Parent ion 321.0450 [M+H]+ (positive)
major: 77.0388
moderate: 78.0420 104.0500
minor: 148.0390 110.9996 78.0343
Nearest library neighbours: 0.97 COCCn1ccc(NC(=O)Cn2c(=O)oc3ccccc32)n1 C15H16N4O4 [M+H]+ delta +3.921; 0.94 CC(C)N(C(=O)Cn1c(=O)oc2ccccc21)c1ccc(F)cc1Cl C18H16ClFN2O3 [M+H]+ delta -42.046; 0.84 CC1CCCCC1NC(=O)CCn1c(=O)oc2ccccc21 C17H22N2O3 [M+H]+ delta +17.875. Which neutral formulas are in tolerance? C15H10ClFN2O3 (+4.1 ppm), C10H16ClF3N2S2 (-5.7 ppm), C12H14Cl2F4O (+6.1 ppm), C13H6F2N4O4 (+6.3 ppm); 95 CHNOPSFCl formulas within 10 ppm. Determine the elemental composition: C15H10ClFN2O3. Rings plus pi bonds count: 11. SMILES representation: O=C(Cn1c(=O)oc2ccccc21)Nc1ccc(Cl)cc1F. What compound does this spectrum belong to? N-(4-chloro-2-fluorophenyl)-2-(2-oxo-2,3-dihydro-1,3-benzoxazol-3-yl)acetamide. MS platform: Bruker timsTOF Pro 2. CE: 60 eV. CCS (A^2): 165.6.
